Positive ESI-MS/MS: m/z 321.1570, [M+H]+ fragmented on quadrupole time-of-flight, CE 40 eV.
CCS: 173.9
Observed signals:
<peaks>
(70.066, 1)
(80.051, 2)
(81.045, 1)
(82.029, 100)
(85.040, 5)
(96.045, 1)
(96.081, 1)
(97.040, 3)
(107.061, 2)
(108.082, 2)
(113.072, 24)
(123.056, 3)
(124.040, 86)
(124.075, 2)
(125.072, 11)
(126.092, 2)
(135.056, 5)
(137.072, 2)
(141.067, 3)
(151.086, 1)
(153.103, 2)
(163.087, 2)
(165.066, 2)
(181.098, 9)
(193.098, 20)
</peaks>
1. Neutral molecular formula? C15H20N4O4
2. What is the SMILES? CCn1cc(OC2COCC2NC(=O)c2c(C)noc2C)cn1
